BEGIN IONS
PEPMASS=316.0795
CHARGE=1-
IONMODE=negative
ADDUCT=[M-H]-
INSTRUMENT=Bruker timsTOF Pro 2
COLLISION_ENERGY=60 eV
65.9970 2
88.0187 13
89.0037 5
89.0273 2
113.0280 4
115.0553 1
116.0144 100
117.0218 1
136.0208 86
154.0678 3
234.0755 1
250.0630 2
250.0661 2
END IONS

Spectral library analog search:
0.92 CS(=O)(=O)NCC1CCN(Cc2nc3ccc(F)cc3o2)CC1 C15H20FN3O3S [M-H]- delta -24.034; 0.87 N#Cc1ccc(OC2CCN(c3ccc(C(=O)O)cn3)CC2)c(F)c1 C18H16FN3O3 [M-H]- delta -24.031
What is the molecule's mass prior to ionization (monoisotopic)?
317.0863
Which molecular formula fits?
C17H13F2NO3
Major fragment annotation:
136.0208 C7H3FNO-, 116.0144 C7H2NO-, 88.0187 C6H2N-
How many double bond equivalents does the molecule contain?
11
Output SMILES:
CC1(C(=O)Nc2ccc(F)cc2F)Cc2ccccc2C(=O)O1
